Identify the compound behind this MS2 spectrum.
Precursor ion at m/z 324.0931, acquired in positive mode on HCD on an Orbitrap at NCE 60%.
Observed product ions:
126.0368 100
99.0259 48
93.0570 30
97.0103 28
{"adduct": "[M+H]+", "formula": "C15H18ClN3OS", "smiles": "CN(C)C(CNC(=O)Nc1ccc(Cl)cc1)c1cccs1"}
